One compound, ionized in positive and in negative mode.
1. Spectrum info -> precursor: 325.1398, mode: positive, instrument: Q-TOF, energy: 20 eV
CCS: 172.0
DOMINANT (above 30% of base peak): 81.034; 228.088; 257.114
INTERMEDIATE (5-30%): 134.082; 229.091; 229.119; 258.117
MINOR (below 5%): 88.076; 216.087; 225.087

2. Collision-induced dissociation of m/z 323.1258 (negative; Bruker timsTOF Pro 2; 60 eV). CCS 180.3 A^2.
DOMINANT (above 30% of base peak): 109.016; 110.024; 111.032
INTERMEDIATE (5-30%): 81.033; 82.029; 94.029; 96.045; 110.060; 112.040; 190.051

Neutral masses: 324.1325 from 325.1398 as [M+H]+, 324.1331 from 323.1258 as [M-H]-.
1. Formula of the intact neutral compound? C15H20N2O6
2. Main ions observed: from the [M-H]- precursor, 112.040 C5H6NO2-; 110.024 C5H4NO2-; 96.045 C5H6NO-; 94.029 C5H4NO-; 81.033 C5H5O-
3. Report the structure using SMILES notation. COCCN(CC(=O)O)C(=O)C1CC(=O)N(Cc2ccco2)C1
